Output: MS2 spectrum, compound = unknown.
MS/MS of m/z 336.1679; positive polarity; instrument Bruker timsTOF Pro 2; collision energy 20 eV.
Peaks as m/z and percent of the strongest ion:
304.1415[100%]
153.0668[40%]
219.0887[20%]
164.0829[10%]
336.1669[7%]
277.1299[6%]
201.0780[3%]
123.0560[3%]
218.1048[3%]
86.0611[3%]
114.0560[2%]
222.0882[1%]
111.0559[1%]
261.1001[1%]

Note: [M+H]+ assumed; M = 336.1679 - 1.0073 = 335.1606 Da.
The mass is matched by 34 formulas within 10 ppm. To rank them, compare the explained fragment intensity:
C12H22FN5O5 +0.4 ppm, 100%
C13H26N3O5P -1.1 ppm, 100%
C15H21N5O4 +3.8 ppm, 100%
Rather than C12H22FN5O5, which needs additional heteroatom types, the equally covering C15H21N5O4 is selected (+3.8 ppm, RDBE 8).
Fragments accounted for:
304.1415 C14H18N5O3+, loss of methanol (CH4O)
277.1299 C13H17N4O3+, loss of C2H5NO
164.0829 C8H10N3O+, loss of C7H12N2O3
153.0668 C7H9N2O2+, loss of C8H13N3O2
Proposed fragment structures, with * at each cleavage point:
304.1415 *Cc1nn(C)cc1C(=O)NC1COCC1Oc1cnn(C)c1
153.0668 *C(=O)c1cn(C)nc1COC
Hence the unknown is COCc1nn(C)cc1C(=O)NC1COCC1Oc1cnn(C)c1, corresponding to C15H21N5O4.
